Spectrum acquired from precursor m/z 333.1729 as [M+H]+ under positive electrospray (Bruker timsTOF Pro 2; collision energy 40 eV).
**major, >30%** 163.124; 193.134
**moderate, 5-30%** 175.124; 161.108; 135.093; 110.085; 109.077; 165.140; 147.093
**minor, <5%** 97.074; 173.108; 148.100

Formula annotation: C17H21FN4O2
Peak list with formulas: 148.100 C9H12N2+, 110.085 C6H10N2+
Detected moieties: amide, pyridine, imidazole, aryl fluoride
What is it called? N-[(1-ethyl-1H-imidazol-2-yl)(oxan-4-yl)methyl]-5-fluoropyridine-2-carboxamide
Can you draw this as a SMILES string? CCn1ccnc1C(NC(=O)c1ccc(F)cn1)C1CCOCC1
